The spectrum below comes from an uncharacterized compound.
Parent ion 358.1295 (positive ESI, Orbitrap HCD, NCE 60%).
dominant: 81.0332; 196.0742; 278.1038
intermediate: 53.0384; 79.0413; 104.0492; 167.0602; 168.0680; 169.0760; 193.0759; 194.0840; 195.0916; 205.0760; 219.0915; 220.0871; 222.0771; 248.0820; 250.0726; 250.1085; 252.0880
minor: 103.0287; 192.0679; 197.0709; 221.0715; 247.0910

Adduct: [M+H]+
Neutral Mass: 357.1226
Precursor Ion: C20H16N5O2+
Formula: C20H15N5O2
Rdbe: 16
Smiles: n1c(-c2cccnc2)cc(C(=O)NCC#C)c2cnn(Cc3ccco3)c12
